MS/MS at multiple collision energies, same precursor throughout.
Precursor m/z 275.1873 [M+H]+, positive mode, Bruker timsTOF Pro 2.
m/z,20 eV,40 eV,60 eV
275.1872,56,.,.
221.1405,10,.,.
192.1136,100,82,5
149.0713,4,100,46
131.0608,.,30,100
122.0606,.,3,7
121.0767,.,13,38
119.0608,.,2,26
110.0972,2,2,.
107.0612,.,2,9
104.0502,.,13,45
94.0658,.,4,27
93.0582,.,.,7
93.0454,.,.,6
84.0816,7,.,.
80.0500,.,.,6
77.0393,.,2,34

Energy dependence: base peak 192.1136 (C10H14N3O+) at low CE -> 131.0608 (C8H7N2+) at high CE.
Major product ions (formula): 192.1136 C10H14N3O+, 149.0713 C8H9N2O+, 131.0608 C8H7N2+, 121.0767 C7H9N2+, 119.0608 C7H7N2+, 104.0502 C7H6N+, 94.0658 C6H8N+, 77.0393 C6H5+. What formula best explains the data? C15H22N4O. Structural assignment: CC(C)c1ncncc1C(=O)NCCN1CC=CCC1.
